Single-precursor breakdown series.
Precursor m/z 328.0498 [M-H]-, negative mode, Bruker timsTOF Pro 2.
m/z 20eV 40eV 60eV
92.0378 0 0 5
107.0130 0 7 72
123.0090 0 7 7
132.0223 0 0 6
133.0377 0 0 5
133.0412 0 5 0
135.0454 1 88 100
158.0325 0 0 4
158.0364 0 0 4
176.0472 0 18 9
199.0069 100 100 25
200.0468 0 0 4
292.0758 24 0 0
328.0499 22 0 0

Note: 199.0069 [C8H7O4S-] is the top peak at low CE, replaced by 135.0454 [C8H7O2-] once the energy is high.
{"fragments": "199.0069 C8H7O4S-; 135.0454 C8H7O2-; 107.0130 C6H3O2-", "formula": "C13H15NO7S", "smiles": "O=C(O)C1CC(O)CN1S(=O)(=O)c1ccc2c(c1)OCCO2"}
